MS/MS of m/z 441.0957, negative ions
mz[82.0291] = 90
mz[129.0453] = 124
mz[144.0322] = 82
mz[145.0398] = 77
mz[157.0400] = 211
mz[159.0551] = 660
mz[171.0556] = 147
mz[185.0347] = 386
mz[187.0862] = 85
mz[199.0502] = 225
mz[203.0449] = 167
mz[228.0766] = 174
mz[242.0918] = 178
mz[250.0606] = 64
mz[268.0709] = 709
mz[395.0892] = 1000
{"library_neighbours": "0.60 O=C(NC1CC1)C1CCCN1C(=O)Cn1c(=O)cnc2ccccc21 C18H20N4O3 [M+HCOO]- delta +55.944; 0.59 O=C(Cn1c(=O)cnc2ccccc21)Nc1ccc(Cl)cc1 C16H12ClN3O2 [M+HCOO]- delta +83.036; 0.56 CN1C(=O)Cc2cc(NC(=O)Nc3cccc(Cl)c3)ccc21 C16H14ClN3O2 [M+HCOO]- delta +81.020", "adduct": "[M+HCOO]-", "candidate_formulas": "C11H23Cl2FN4O6 (-0.9 ppm), C21H12N6O3 (+1.0 ppm), C20H17ClN4O3 (-3.6 ppm); 101 CHNOPSFCl formulas within 5 ppm", "formula": "C20H17ClN4O3", "smiles": "O=C(Cn1c(=O)cnc2cc(C(=O)NC3CC3)ccc21)Nc1ccc(Cl)cc1", "instrument": "Orbitrap ID-X, MSn scans merged into one pseudo-MS2", "collision_energy": "NCE 15/20/40/60 merged"}
